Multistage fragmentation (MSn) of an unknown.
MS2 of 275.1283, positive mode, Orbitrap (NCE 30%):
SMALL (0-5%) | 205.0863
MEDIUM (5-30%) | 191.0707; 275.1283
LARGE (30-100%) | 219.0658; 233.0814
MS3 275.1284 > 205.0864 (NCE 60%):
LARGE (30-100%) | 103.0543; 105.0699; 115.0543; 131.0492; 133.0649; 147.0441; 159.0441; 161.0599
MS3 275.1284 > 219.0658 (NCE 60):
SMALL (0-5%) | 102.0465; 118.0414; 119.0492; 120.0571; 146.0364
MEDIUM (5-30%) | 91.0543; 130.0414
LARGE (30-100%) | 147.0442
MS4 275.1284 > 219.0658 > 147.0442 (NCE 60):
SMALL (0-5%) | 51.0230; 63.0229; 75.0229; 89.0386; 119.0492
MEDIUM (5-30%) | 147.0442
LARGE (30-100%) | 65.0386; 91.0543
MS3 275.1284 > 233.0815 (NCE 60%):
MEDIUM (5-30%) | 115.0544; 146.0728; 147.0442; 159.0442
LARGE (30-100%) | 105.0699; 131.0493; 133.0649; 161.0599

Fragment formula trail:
C16H19O4+ -(C4H6O)-> C12H13O3+
C16H19O4+ -(C4H8)-> C12H11O4+ -(C3H4O2)-> C9H7O2+
C16H19O4+ -(C3H6)-> C13H13O4+
Which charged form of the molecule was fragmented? [M+H]+. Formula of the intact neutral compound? C16H18O4. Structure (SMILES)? C=CC(C)(C)c1cc2cc(OC)c(OC)cc2oc1=O. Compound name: Rutacultin.
